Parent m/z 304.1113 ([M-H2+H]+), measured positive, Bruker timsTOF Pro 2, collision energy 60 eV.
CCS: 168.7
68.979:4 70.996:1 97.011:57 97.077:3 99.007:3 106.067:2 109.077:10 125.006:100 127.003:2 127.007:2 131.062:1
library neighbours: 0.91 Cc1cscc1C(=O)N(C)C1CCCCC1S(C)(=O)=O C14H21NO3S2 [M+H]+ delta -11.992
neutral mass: 305.1198
formula: C15H19N3O2S
precursor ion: C15H18N3O2S+
fragments: 125.006 C6H5OS+, 109.077 C6H9N2+, 97.011 C5H5S+
smiles: Cc1cscc1C(=O)NC1CCOC1c1cnn(C)c1C
